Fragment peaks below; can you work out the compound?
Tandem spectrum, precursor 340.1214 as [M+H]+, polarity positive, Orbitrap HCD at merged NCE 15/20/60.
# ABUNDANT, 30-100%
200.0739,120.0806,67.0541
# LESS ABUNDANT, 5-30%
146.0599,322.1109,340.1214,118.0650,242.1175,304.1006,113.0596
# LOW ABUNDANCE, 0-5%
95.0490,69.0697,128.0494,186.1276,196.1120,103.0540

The [M+H]+ assignment implies a neutral mass of 340.1214 - 1.0073 = 339.1141 Da.
Elemental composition C16H21NO5S (+0.2 ppm, RDBE 7), picked from 33 formulas within 5 ppm.
With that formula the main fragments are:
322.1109 C16H20NO4S+, loss of water (H2O)
242.1175 C15H16NO2+, loss of CH6O3S
200.0739 C9H14NO2S+, loss of C7H8O3
146.0599 C9H8NO+, loss of C7H14O4S
120.0806 C8H10N+, loss of C8H12O5S
118.0650 C8H8N+, loss of C8H14O5S
67.0541 C5H7+, loss of C11H15NO5S
Candidate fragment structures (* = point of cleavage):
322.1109 *C(=O)C1(C(=O)Nc2ccc(CCS(C)(=O)=O)cc2)CCCC1
242.1175 *CCc1ccc(NC(=O)C2(C(*)=O)CCCC2)cc1
200.0739 *Nc1ccc(CCS(C)(=O)=O)cc1
146.0599 *CCc1ccc(NC(*)=O)cc1
In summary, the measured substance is CS(=O)(=O)CCc1ccc(NC(=O)C2(C(=O)O)CCCC2)cc1, of composition C16H21NO5S.
